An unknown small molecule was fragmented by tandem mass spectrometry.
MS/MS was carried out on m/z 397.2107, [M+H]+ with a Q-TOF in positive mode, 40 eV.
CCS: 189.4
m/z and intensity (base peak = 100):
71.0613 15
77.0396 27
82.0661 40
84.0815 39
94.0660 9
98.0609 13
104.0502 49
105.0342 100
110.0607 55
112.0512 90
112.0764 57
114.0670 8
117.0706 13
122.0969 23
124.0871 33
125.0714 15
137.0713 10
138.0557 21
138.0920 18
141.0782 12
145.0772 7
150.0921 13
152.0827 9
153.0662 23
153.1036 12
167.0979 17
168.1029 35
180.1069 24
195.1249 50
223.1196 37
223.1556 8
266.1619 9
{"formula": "C19H24N8O2", "smiles": "CC(C(=O)N1CCC(c2nc(N(C)C)no2)CC1)n1nnc(-c2ccccc2)n1"}
